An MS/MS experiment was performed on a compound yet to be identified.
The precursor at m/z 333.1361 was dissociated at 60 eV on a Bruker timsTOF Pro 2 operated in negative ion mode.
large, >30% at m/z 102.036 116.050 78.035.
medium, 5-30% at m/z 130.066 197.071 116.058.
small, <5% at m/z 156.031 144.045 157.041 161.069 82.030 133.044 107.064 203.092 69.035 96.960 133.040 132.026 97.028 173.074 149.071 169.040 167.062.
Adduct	[M-H]-
Precursor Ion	C19H17N4O2-
Fragments	197.071 C12H9N2O-; 130.066 C9H8N-; 116.050 C8H6N-; 102.036 C7H4N-; 78.035 C5H4N-
Formula	C19H18N4O2
Groups	amide; lactam; nitrile; benzene ring; pyridine
Smiles	N#Cc1cccc(CN2C(=O)CCC2C(=O)NCc2ccncc2)c1
